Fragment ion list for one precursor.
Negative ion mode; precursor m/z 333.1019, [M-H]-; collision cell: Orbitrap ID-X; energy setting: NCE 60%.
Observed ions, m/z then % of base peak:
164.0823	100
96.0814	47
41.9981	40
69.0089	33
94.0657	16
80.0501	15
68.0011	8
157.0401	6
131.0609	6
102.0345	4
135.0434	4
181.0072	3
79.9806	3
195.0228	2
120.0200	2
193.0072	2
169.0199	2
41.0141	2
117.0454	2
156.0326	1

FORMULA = C15H18N4O3S
RDBE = 9
GROUPS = nitrile, sulfonamide, benzene ring
SMILES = CCC(C#N)(CC)c1nc(Cc2cccc(S(N)(=O)=O)c2)no1
